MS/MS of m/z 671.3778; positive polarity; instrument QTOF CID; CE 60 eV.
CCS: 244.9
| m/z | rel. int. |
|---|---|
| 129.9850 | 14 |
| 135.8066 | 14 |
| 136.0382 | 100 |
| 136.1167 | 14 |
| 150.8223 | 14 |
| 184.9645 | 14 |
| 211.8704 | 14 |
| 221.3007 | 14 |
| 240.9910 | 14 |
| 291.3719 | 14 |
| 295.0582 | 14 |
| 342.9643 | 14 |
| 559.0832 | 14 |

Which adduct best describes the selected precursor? [2M+H]+
Molecular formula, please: C17H25N3O4
What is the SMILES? COc1ccc(C(=O)N2CCCN(C(=O)OCC(C)C)CC2)cn1
